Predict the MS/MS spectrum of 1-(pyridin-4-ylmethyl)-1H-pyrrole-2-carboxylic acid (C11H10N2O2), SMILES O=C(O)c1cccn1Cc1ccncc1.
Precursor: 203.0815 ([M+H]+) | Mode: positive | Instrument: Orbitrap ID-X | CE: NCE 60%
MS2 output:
185.0710(14)
184.0633(29)
158.0600(6)
157.0760(48)
156.0681(62)
155.0603(23)
142.0525(13)
130.0651(100)
129.0572(7)
117.0572(15)
103.0541(16)
96.0443(9)
93.0572(80)
92.0493(7)
80.0493(23)
78.0337(7)
